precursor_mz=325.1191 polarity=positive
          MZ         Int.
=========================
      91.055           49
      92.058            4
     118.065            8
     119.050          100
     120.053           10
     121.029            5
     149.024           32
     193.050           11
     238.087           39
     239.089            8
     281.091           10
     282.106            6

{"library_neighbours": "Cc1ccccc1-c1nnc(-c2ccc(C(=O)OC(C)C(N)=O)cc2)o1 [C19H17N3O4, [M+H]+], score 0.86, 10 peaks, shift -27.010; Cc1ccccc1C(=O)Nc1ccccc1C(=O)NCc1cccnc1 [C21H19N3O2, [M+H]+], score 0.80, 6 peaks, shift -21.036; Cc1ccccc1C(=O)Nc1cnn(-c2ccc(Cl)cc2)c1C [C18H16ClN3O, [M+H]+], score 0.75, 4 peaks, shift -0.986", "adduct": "[M+H]+", "formula": "C18H16N2O4", "fragments": "281.091 C16H13N2O3+, 121.029 C7H5O2+, 119.050 C8H7O+, 91.055 C7H7+", "smiles": "Cc1ccccc1-c1nnc(-c2ccc(C(=O)OCCO)cc2)o1", "instrument": "Bruker timsTOF Pro 2", "collision_energy": "40 eV", "ccs": "184.6"}
